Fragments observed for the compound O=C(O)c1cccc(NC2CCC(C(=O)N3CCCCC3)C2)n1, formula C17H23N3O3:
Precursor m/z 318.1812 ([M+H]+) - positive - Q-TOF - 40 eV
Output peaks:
Abundant (over 30%): 112.0761	180.1387	187.0869 | Less abundant (5 to 30%): 67.0548	69.0705	86.0970	93.0453	95.0497	121.0400	159.0918	215.0819	233.0925
Ion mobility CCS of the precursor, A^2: 179.4
